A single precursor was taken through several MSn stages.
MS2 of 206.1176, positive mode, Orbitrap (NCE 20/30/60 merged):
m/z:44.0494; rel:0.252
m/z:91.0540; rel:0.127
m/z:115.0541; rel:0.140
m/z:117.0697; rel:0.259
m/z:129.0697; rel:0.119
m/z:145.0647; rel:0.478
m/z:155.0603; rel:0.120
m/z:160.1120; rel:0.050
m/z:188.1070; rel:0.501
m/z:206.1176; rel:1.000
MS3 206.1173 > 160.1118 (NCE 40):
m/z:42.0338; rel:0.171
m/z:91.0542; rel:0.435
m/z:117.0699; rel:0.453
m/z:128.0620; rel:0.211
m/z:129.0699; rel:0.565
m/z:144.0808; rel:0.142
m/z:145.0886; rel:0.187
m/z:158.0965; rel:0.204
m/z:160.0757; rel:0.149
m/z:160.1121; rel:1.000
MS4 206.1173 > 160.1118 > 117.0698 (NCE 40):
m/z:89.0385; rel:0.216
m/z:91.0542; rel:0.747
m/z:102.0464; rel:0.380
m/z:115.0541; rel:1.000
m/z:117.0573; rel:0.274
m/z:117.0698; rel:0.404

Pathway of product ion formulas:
C12H16NO2+ -(CH2O2)-> C11H14N+ -(C2H5N)-> C9H9+
1. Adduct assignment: [M+H]+
2. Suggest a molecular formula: C12H15NO2
3. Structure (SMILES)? CN1CC(C(=O)O)C(c2ccccc2)C1
4. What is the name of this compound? 1-methyl-4-phenylpyrrolidine-3-carboxylic acid
